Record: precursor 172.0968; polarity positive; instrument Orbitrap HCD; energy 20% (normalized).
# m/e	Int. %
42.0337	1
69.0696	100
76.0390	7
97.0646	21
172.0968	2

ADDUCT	[M+H]+
NEUTRAL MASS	171.0895
CANDIDATE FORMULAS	C8H13NO3 (-0.1 ppm)
FORMULA	C8H13NO3
SMILES	O=C(O)CNC(=O)C1CCCC1
